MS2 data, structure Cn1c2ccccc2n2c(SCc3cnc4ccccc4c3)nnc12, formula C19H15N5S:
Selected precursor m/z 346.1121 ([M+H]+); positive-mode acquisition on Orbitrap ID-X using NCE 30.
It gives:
strong (>30%): 142.065
medium (5-30%): 143.073 173.082 174.037
weak (<5%): 204.046
